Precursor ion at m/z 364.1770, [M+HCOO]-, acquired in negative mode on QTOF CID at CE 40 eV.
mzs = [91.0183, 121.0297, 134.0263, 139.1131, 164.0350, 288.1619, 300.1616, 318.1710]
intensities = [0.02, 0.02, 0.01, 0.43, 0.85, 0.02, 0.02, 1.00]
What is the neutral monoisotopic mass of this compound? 319.1784
Proposed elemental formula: C18H25NO4
Formula, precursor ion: C19H26NO6-
What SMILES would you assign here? O=C(NCC(CO)CC1CCCCC1)c1ccc2c(c1)OCO2
